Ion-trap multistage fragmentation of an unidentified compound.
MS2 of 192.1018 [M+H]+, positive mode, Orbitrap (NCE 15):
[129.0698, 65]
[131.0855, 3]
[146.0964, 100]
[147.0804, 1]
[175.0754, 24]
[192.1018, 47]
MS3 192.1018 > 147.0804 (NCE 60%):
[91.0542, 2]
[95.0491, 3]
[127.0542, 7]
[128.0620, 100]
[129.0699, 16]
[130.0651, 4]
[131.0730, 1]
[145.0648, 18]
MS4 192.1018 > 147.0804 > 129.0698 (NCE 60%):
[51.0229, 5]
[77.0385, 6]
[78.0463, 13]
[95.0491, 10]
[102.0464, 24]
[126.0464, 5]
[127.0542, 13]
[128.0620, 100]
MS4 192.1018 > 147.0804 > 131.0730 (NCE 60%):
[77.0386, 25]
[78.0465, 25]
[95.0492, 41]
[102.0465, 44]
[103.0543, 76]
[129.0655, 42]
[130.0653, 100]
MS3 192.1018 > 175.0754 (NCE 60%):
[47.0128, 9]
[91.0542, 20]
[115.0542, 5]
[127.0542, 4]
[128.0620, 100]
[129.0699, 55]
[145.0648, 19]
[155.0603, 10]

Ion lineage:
C11H14NO2+ -(CH3NO)-> C10H11O+ -(H2O)-> C10H9+
C11H14NO2+ -(H3N)-> C11H11O2+
{"formula": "C11H13NO2", "smiles": "NC1(C(=O)O)CCc2ccccc2C1"}
